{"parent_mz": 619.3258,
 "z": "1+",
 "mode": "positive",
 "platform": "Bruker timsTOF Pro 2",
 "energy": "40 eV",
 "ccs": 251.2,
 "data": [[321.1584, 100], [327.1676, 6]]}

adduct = [2M+Na]+
formula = C18H22N2O2
fragments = 321.1584 C18H22N2NaO2+
rdbe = 9
